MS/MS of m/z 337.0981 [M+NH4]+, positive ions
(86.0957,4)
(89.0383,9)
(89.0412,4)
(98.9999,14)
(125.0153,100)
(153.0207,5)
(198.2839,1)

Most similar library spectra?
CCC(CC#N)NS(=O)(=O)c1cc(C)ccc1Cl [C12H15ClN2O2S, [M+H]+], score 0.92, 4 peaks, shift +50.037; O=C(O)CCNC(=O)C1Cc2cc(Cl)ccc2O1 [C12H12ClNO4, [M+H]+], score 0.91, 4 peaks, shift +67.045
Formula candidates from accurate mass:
C13H18ClNO4S (-0.7 ppm), C9H11F2N7O2S (-6.3 ppm), C8H18FN3O5S2 (-9.1 ppm); 72 CHNOPSFCl formulas within 10 ppm
Which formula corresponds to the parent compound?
C13H18ClNO4S
Which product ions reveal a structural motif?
125.0153 = chlorobenzyl, 86.0957 = leucine/isoleucine immonium
Structure, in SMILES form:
Cc1cccc(S(=O)(=O)NC(CC(C)C)C(=O)O)c1Cl
Annotated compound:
(2S)-2-(2-chloro-3-methylbenzenesulfonamido)-4-methylpentanoic acid
MS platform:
Bruker timsTOF Pro 2
Energy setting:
60 eV
CCS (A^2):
246.2
